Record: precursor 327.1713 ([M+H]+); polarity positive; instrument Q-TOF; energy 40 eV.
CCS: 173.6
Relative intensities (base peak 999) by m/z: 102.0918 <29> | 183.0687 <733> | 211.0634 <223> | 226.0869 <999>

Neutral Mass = 326.1630
Precursor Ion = C19H23N2O3+
Fragments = 226.0869 C14H12NO2+, 211.0634 C13H9NO2+, 183.0687 C12H9NO+
Formula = C19H22N2O3
Rdbe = 10
Groups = amide, alcohol, methoxy, aniline nitrogen, benzene ring, piperidine
Smiles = COc1cccc(Nc2ccccc2C(=O)N2CCC(O)CC2)c1
